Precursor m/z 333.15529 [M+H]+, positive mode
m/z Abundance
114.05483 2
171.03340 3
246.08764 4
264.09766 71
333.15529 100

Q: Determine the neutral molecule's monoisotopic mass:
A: 332.1485
Q: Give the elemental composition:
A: C16H20N4O4
Q: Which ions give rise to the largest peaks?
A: 246.08764 C12H12N3O3+
Q: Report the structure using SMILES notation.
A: CCOC(=O)c1c(C)nc2cc(C(=O)N3CCOCC3)nn2c1C
Q: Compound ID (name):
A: ethyl 5,7-dimethyl-2-(4-morpholinylcarbonyl)pyrazolo[1,5-a]pyrimidine-6-carboxylate
Q: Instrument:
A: Orbitrap ID-X
Q: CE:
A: NCE 20
